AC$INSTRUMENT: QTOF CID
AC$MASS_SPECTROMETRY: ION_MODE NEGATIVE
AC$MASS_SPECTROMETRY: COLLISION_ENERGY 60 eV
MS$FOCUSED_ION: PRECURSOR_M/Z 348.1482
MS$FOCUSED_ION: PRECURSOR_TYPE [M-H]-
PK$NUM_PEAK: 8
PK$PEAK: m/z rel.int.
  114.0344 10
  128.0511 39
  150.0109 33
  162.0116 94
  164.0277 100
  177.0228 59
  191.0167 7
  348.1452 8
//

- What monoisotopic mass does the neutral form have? 349.1557
- Formulas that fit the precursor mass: C18H24ClN3O2 (-0.7 ppm), C8H25ClFN9OS (-5.9 ppm), C16H23ClF3N3 (+6.3 ppm), C18H23NO6 (+8.4 ppm); 52 CHNOPSFCl formulas within 10 ppm
- Suggest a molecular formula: C18H24ClN3O2
- Can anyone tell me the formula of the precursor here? C18H23ClN3O2-
- What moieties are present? amide, methoxy, secondary amine, benzene ring, indole, piperidine, aryl chloride
- Proposed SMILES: COCC1(CNC(=O)Cc2c[nH]c3cc(Cl)ccc23)CCNCC1
- Identify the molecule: 2-(6-chloro-1H-indol-3-yl)-N-{[4-(methoxymethyl)piperidin-4-yl]methyl}acetamide
